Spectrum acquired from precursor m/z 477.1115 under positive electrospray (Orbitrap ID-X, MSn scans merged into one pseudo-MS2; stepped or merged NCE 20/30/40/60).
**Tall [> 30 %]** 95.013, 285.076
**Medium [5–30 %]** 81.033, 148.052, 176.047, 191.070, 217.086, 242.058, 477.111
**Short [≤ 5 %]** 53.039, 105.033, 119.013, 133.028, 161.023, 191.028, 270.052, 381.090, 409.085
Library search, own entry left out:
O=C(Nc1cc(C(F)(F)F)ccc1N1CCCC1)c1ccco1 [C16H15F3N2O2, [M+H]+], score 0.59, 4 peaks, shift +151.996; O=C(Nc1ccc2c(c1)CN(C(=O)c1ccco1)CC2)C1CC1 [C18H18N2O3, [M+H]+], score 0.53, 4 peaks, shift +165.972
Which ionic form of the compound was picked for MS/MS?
[M+H]+
Best-fit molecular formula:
C25H20N2O6S
Which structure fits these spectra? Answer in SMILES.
COc1ccc(OC)c(C2C(C(=O)c3ccco3)=C(O)C(=O)N2c2nc3ccc(C)cc3s2)c1
